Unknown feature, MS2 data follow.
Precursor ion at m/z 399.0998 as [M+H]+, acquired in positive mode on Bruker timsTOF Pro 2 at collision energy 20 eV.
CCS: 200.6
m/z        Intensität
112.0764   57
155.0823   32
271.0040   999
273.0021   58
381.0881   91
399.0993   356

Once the [M+H]+ adduct is accounted for, M = 399.0998 - 1.0073 = 398.0925 Da.
215 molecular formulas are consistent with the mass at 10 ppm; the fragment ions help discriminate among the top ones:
C13H12F6N6O2 -0.2 ppm, 95%
C10H24FN2O9PS +0.3 ppm, 97%
C13H13ClF2N10O -1.3 ppm, 95%
C22H15N4O2P -1.9 ppm, 95%
C18H17F3N2O3S +3.3 ppm, 100%
Top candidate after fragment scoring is C18H17F3N2O3S at +3.3 ppm with RDBE 10.
Diagnostic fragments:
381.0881 C18H16F3N2O2S+, loss of water (H2O)
271.0040 C12H6F3O2S+, loss of C6H12N2O
112.0764 C6H10NO+, loss of C12H8F3NO2S
Fragment-to-structure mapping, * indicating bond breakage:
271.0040 *C(=O)c1ccc(-c2ccc(OC(F)(F)F)cc2)s1
112.0764 *CC1(C)CCC(=O)N1
The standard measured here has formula C18H17F3N2O3S and structure c1(-c2ccc(OC(F)(F)F)cc2)ccc(C(=O)NCC2(C)CCC(=O)N2)s1.
